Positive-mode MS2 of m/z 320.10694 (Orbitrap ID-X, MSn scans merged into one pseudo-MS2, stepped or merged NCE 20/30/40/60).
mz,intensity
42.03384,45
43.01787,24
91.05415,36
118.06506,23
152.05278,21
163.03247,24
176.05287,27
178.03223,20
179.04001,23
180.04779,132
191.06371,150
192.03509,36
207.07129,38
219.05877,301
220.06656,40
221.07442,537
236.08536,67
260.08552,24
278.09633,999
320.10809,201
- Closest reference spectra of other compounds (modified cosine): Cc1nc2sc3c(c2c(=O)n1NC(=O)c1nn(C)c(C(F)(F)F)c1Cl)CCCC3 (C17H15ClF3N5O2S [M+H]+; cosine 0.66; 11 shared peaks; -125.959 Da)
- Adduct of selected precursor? [M+H]+
- Possible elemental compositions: C15H17N3O3S (+1.9 ppm), C10H12F3N7O2 (-2.5 ppm), C13H19FNO5P (+3.7 ppm), C16H10FN7 (+4.7 ppm); 30 CHNOPSFCl formulas within 5 ppm
- What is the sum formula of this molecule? C15H17N3O3S
- Main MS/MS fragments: 278.09633 C13H16N3O2S+; 236.08536 C11H14N3OS+; 221.07442 C11H13N2OS+; 219.05877 C11H11N2OS+; 191.06371 C10H11N2S+
- From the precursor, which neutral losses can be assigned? C2H2O (ketene) to 278.09633
- Structure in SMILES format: CC(=O)N(C(C)=O)n1c(C)nc2sc3c(c2c1=O)CCCC3
